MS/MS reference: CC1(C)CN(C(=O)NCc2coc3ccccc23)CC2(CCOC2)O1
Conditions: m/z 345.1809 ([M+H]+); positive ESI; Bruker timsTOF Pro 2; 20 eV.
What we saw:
mz	84.0813	131.0498	154.1233	172.1338	198.1131	227.1396	327.1713	345.1814
height	0.07	0.13	0.31	0.61	0.09	0.27	0.15	1.00
Collision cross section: 177.8
